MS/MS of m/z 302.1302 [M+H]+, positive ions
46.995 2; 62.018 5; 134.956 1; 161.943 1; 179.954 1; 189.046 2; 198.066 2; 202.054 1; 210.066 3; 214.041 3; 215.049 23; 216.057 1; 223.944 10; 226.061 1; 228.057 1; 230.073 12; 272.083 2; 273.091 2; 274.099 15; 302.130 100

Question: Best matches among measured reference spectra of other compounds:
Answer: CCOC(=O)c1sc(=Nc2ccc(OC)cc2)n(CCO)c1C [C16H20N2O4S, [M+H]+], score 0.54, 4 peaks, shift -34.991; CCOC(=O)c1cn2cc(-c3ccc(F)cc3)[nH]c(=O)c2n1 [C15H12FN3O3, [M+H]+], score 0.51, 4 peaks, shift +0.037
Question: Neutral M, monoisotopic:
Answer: 301.1227
Question: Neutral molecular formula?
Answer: C16H16FN3O2
Question: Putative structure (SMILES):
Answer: CCn1cc(C#N)c(=O)c2cc(F)c(N3CCOCC3)cc21
Question: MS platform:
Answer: Orbitrap ID-X
Question: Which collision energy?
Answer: NCE 20/60 merged
